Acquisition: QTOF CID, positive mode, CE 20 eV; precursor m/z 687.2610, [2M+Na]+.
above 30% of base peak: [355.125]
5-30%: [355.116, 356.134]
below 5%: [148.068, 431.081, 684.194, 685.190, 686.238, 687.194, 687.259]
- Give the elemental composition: C15H19F3N2O3
- State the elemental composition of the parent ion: C30H38F6N4NaO6+
